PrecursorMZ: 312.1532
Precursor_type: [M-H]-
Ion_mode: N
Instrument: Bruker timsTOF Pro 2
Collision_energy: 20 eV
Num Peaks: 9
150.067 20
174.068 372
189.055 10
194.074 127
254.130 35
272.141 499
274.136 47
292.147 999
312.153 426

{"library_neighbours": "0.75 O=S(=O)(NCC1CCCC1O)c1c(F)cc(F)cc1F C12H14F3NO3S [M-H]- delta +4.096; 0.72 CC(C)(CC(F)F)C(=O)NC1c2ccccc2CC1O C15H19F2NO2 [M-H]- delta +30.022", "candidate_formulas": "C15H21F2N3O2 (+0.9 ppm), C8H21F2N9S (-1.3 ppm), C13H26F2NO3P (-4.3 ppm), C8H18F3N9O (+5.9 ppm), C11H17F2N9 (+9.5 ppm); 27 CHNOPSFCl formulas within 10 ppm", "formula": "C15H21F2N3O2", "precursor_ion": "C15H20F2N3O2-", "fragments": "292.147 C15H19FN3O2-, 274.136 C15H17FN3O-, 272.141 C15H18N3O2-, 254.130 C15H16N3O-, 194.074 C9H9FN3O-, 174.068 C9H8N3O-", "smiles": "O=C(NCC(F)(F)C1(O)CCCCC1)c1n[nH]c2c1CCC2", "name": "N-[2,2-difluoro-2-(1-hydroxycyclohexyl)ethyl]-1H,4H,5H,6H-cyclopenta[c]pyrazole-3-carboxamide"}
